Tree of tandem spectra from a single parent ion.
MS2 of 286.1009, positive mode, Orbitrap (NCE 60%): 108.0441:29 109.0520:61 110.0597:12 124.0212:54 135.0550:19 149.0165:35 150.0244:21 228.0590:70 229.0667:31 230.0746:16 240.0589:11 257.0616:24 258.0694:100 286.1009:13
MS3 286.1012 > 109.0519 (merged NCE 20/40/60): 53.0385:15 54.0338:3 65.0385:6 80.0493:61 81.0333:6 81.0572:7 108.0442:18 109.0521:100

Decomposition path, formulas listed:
C15H16N3OS+ -(C9H9N2S)-> C6H7NO+
adduct: [M+H]+
formula: C15H15N3OS
smiles: c1cc(OCC)ccc1Nc1ncnc2sc(C)cc12
